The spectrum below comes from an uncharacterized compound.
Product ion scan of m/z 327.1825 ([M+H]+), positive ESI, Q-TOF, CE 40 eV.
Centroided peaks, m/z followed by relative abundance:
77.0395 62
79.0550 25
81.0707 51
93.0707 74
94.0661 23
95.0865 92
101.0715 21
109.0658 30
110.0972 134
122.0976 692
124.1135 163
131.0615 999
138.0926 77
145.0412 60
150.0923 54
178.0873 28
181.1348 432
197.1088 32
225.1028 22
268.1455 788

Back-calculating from [M+H]+, 327.1825 - 1.0073 yields a neutral mass of 326.1752 Da.
Mass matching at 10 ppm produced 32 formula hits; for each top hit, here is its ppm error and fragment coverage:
C15H23FN4O3 -0.6 ppm, 77%
C18H22N4O2 +2.9 ppm, 100%
C13H23ClN8 +5.5 ppm, 95%
C11H19FN10O +7.6 ppm, 100%
Rather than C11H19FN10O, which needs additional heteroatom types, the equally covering C18H22N4O2 is selected (+2.9 ppm, RDBE 10).
Which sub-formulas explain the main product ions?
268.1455 C16H18N3O+, loss of C2H5NO
181.1348 C10H17N2O+, loss of C8H6N2O
131.0615 C8H7N2+, loss of C10H16N2O2
124.1135 C8H14N+, loss of C10H9N3O2
122.0976 C8H12N+, loss of C10H11N3O2
110.0972 C7H12N+, loss of C11H11N3O2
95.0865 C7H11+, loss of C11H12N4O2
We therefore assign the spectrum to O=C(CN1CC2CCCC2(c2nc(-c3ccccc3)no2)C1)NC, a compound of formula C18H22N4O2.
